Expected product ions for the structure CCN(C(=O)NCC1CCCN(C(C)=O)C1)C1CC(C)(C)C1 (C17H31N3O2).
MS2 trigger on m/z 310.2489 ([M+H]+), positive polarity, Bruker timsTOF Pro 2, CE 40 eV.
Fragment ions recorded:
low abundance, 0-5%	140.1073 [C8H14NO+]
less abundant, 5-30%	83.0856 [C6H11+], 128.1440 [C8H18N+], 98.0969 [C6H12N+], 96.0813 [C6H10N+]
abundant, 30-100%	141.1029 [C7H13N2O+], 183.1135 [C9H15N2O2+]
